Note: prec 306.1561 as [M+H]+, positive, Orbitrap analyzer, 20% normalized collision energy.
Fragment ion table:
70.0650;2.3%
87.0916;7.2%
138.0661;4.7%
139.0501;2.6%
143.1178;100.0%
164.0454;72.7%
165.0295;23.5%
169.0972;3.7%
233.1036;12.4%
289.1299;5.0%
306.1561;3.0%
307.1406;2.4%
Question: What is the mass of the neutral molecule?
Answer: 305.1488
Question: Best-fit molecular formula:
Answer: C14H19N5O3
Question: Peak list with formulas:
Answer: 289.1299 C14H17N4O3+, 233.1036 C11H13N4O2+, 164.0454 C7H6N3O2+, 143.1178 C7H15N2O+, 87.0916 C4H11N2+
Question: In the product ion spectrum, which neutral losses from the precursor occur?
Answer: H3N (ammonia) to 289.1299
Question: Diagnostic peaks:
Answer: 70.0650 = pyrrolinium (proline/pyrrolidine immonium)
Question: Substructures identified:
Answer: amide; urea; pyridine; pyrrolidine
Question: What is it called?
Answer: 5-{[(1-propanoylpyrrolidin-3-yl)carbamoyl]amino}pyridine-2-carboxamide
Question: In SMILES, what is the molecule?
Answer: CCC(=O)N1CCC(NC(=O)Nc2ccc(C(N)=O)nc2)C1
